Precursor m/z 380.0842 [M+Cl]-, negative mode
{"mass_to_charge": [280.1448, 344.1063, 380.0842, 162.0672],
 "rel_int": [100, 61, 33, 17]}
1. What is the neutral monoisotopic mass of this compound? 345.1147
2. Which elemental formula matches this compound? C17H19N3O3S
3. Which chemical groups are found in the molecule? amide; aniline nitrogen; sulfonamide; benzene ring
4. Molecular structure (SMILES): CC(C(=O)Nc1ccc2c(c1)N(C)S(=O)(=O)N2C)c1ccccc1
5. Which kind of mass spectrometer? Orbitrap ID-X, MSn scans merged into one pseudo-MS2
6. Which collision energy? merged NCE 15/20/40/60
